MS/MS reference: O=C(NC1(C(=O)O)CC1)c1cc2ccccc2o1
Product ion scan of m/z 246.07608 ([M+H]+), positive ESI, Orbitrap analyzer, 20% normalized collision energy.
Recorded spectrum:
ProductMz: 56.04935 131.04899 145.02830 200.07048 228.06540 246.07597
relative abundance: 0.076 0.033 0.268 1.000 0.412 0.027
